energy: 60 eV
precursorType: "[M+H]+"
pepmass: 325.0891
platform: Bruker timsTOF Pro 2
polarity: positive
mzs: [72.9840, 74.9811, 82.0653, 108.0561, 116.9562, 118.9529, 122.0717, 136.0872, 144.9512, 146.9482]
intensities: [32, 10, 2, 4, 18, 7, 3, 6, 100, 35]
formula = C14H17ClN4OS
rdbe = 8
groups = amide; piperidine; thiophene; aryl chloride
smiles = CCn1cnnc1C1CCN(C(=O)c2ccc(Cl)s2)CC1
